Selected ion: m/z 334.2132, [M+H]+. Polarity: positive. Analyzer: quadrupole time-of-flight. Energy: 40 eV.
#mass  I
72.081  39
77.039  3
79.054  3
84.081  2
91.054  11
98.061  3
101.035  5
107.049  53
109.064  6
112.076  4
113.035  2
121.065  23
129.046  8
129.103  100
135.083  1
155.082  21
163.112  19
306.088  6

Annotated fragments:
155.082 C7H11N2O2+; 129.103 C6H13N2O+; 121.065 C8H9O+; 107.049 C7H7O+; 72.081 C4H10N+
Lost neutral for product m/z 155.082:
C11H17NO
Which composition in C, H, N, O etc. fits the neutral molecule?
C18H27N3O3
Predicted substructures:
amide, urea, benzene ring, pyrrolidine
Structural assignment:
CC(C)COc1ccccc1CNC(=O)NCC(=O)N1CCCC1
